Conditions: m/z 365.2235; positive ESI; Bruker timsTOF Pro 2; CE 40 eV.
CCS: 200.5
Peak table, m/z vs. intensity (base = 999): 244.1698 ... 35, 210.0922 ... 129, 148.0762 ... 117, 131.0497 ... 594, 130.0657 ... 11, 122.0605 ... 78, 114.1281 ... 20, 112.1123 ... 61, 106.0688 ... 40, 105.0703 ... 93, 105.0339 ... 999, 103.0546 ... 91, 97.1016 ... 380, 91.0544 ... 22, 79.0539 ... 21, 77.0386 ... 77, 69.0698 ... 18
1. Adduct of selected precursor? [M+H]+
2. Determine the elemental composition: C23H28N2O2
3. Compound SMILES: O=C(CC(NC(=O)c1ccccc1)c1ccccc1)NC1CCCCCC1
4. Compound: N-cycloheptyl-3-phenyl-3-(phenylformamido)propanamide
